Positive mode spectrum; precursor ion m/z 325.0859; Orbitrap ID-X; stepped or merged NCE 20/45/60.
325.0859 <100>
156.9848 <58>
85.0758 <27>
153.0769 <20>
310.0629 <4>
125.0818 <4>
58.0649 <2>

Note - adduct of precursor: [M+H]+. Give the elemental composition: C14H14ClFN4O2. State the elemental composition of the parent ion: C14H15ClFN4O2+. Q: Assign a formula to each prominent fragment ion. 310.0629 C13H12ClFN4O2+, 156.9848 C7H3ClFO+, 153.0769 C6H9N4O+, 125.0818 C5H9N4+. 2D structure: COc1ncc(NC(=O)c2ccc(F)cc2Cl)c(N(C)C)n1.
